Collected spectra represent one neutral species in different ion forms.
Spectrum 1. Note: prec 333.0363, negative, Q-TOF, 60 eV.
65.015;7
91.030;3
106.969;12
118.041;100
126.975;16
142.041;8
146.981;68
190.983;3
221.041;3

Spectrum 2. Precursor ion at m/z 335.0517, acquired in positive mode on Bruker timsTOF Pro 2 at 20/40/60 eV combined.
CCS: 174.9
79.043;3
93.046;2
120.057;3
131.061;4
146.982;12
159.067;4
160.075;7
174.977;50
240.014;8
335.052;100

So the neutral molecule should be 334.0436 from 333.0363 as [M-H]-, 334.0444 from 335.0517 as [M+H]+.
Formula: C15H9ClF2N4O
Fragments: from the [M+H]+ precursor, 240.014 C10H5ClF2N3+, 174.977 C7H2ClF2O+, 146.982 C6H2ClF2+
Smiles: O=C(Nc1ccnn1-c1ccncc1)c1ccc(F)c(Cl)c1F
